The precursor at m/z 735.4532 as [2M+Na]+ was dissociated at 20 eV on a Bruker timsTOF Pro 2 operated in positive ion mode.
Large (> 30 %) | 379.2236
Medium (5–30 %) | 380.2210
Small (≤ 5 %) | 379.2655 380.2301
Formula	C19H28N6O
Precursor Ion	C38H56N12NaO2+
